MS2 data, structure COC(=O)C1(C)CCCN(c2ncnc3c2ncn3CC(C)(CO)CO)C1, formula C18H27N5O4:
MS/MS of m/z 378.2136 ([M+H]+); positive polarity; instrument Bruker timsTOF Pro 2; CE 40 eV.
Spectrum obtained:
strong (>30%): 318.193 [C16H24N5O2+] 216.125 [C11H14N5+]
medium (5-30%): 378.214 [C18H28N5O4+] 276.146 [C13H18N5O2+]
weak (<5%): 360.204 [C18H26N5O3+] 346.189 [C17H24N5O3+] 290.162 [C14H20N5O2+] 250.131 [C11H16N5O2+] 188.094 [C9H10N5+] 148.063 [C6H6N5+]
